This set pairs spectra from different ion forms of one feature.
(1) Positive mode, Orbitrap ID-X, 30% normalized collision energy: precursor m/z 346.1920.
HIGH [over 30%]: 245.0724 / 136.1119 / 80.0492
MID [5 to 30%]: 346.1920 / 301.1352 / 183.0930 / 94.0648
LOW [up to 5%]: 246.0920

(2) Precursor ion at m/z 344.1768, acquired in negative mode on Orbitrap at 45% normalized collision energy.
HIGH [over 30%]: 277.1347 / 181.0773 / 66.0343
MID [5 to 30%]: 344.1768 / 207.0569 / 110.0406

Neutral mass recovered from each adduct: 345.1847 from 346.1920 as [M+H]+, 345.1841 from 344.1768 as [M-H]-.
{"formula": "C19H24FN3O2", "fragments": "from the [M-H]- precursor, 207.0569 C13H7N2O-; 110.0406 C6H5FN-; 66.0343 C4H4N-", "smiles": "Fc1ccc(NC(=O)C(CC(C)C)n2cccc2)cc1C(=O)N(C)C"}
